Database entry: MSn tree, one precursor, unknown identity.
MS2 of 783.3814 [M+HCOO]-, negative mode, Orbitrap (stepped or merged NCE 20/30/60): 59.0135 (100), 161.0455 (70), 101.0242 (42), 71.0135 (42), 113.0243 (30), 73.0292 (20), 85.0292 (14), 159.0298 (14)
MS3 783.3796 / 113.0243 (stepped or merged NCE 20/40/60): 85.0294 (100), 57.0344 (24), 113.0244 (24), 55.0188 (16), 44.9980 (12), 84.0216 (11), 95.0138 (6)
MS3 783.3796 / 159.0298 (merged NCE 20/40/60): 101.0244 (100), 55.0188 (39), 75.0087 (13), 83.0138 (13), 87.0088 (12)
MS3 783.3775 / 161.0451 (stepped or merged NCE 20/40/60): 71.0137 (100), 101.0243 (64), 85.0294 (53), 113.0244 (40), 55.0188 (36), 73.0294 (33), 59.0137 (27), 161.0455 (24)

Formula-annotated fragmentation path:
C39H59O16-, minus C34H54O13 gives C5H5O3-
C39H59O16-, minus C33H52O11 gives C6H7O5-
C39H59O16-, minus C33H50O11 gives C6H9O5-
FORMULA	C38H58O14
CLASS	Steroids and steroid derivatives / Steroid lactones
NP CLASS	Terpenoids / Steroids
SMILES	COC1CC(OC2CCC3(C)C(CCC4C3CCC3(C)C(C5=CC(=O)OC5)C(OC(C)=O)CC43O)C2)OC(C)C1OC1OC(CO)C(O)C(O)C1O
NAME	Urechitoxin
